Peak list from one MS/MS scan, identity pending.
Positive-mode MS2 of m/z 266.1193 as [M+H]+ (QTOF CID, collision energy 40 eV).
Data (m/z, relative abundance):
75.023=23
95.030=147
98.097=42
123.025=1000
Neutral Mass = 265.1114
Precursor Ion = C14H17FNO3+
Fragments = 123.025 C7H4FO+; 98.097 C6H12N+; 95.030 C6H4F+
Formula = C14H16FNO3
Rdbe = 7
Groups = carboxylic acid; amide; benzene ring; aryl fluoride
Smiles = O=C(NC1(C(=O)O)CCCCC1)c1ccccc1F
